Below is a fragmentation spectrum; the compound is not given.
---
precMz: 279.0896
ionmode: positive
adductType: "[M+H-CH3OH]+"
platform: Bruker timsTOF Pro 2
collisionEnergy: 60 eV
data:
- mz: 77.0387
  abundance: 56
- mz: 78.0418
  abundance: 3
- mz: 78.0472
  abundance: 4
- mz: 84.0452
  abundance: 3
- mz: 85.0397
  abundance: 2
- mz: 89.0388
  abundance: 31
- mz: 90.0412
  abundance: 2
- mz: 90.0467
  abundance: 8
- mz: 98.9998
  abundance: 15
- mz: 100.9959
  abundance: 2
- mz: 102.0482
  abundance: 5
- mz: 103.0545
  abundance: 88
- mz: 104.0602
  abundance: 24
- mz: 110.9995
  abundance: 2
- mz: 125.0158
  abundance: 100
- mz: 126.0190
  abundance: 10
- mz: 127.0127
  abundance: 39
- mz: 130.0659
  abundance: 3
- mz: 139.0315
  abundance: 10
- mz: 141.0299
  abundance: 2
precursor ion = C14H16ClN2O2+
formula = C15H19ClN2O3
rdbe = 7
groups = amide; methoxy; carbamate; benzene ring; pyrrolidine; aryl chloride
smiles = COC(=O)N1CCC(NC(=O)CCc2cccc(Cl)c2)C1
